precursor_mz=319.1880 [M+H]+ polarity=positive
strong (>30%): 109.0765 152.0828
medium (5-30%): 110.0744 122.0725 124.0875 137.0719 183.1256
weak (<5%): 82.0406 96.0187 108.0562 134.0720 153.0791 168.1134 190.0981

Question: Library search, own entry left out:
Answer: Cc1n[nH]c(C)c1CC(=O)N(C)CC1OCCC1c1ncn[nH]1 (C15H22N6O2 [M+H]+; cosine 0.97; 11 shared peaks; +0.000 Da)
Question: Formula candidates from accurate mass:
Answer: C15H22N6O2 (+0.9 ppm), C10H25F3N6S (-2.0 ppm), C20H27FS (-3.2 ppm), C10H22F4N6O (+5.0 ppm), C17H31ClOS (+7.3 ppm); 24 CHNOPSFCl formulas within 10 ppm
Question: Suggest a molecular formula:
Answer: C15H22N6O2
Question: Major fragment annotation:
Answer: 183.1256 C8H15N4O+, 152.0828 C7H10N3O+, 137.0719 C7H9N2O+, 124.0875 C6H10N3+, 122.0725 C6H8N3+, 109.0765 C6H9N2+, 108.0562 C5H6N3+
Question: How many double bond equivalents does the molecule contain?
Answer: 8
Question: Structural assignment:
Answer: Cc1c(CC(=O)N(C)CC2OCCC2c2ncn[nH]2)cnn1C
Question: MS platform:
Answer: Bruker timsTOF Pro 2
Question: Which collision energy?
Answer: 40 eV
Question: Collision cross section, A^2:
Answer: 177.3
